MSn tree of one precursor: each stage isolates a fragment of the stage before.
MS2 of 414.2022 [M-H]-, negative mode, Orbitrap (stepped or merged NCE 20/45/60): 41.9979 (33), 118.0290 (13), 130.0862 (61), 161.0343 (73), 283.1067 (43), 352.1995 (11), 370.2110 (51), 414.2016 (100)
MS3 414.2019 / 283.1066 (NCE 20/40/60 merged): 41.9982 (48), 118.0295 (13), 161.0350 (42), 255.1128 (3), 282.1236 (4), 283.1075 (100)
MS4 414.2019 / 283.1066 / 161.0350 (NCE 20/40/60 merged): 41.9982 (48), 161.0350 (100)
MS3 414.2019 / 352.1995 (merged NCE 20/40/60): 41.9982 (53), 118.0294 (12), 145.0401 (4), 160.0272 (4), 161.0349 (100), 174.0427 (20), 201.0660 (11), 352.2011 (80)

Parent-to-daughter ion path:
C22H28N3O5-, minus C6H13NO2 gives C16H15N2O3-, minus C8H10O gives C8H5N2O2-
Formula: C22H29N3O5
Smiles: [nH]1c(=O)n(CC2CCC(C(=O)NC(CC(C)C)C(=O)O)CC2)c(=O)c2ccccc12
